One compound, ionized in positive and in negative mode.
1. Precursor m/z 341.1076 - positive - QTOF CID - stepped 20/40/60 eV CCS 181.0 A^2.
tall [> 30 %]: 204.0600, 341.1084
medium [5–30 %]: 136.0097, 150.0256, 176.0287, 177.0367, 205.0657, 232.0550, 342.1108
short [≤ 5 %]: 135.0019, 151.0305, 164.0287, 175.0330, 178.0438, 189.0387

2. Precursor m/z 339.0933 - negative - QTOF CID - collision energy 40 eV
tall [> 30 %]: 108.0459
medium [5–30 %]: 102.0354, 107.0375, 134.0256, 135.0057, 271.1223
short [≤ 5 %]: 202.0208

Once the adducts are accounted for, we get 340.1003 from 341.1076 as [M+H]+; 340.1006 from 339.0933 as [M-H]-.
Question: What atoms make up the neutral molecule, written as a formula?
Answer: C17H16N4O2S
Question: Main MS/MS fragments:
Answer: from the [M-H]- precursor, 202.0208 C10H6N2OS-; 134.0256 C7H4NO2-; 108.0459 C6H6NO-; 102.0354 C7H4N-
Question: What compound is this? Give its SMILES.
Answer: O=C(Nc1ccccc1O)C1CCCN1c1ncnc2sccc12
